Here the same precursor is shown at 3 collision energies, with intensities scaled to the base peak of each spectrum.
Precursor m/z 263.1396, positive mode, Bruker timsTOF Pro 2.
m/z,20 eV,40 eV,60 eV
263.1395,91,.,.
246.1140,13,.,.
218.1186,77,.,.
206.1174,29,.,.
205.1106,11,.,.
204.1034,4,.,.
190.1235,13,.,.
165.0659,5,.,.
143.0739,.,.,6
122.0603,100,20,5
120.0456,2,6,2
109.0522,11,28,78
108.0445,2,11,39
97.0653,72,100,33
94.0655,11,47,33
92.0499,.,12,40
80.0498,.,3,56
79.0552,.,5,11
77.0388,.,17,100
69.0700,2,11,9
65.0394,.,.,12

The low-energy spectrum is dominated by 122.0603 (C7H8NO+), the high-energy spectrum by 77.0388 (C6H5+).
{"adduct": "[M+H]+", "fragments": "246.1140 C14H16NO3+; 218.1186 C13H16NO2+; 206.1174 C12H16NO2+; 205.1106 C12H15NO2+; 190.1235 C12H16NO+; 122.0603 C7H8NO+; 109.0522 C6H7NO+; 108.0445 C6H6NO+", "formula": "C14H18N2O3", "smiles": "CC1(C)CC1C(=O)Nc1ccc(OCC(N)=O)cc1"}
